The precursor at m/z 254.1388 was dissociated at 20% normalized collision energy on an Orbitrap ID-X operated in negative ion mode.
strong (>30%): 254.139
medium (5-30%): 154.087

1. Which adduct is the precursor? [M-H]-
2. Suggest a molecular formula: C13H21NO4
3. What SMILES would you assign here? CC(C)(C)OC(=O)N1CC2CCCC2(C(=O)O)C1
